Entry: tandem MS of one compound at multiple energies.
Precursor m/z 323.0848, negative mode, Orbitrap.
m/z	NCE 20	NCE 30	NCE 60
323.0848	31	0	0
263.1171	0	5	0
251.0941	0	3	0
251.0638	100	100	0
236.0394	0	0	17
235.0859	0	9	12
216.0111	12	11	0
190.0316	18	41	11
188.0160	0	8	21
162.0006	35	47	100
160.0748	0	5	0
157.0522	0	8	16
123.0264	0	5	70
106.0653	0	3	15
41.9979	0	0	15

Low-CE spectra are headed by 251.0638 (C15H11N2S-); high-CE spectra are headed by 162.0006 (C8H4NOS-).
Question: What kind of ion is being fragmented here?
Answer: [M-H]-
Question: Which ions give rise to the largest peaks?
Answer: 251.0638 C15H11N2S-, 235.0859 C15H11N2O-, 216.0111 C11H6NO2S-, 190.0316 C10H8NOS-, 188.0160 C10H6NOS-, 162.0006 C8H4NOS-, 157.0522 C10H7NO-, 123.0264 C7H7S-
Question: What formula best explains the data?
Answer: C18H16N2O2S
Question: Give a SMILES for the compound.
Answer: Cc1ccc(N2C(=O)CCSC23C(=O)Nc2ccccc23)cc1
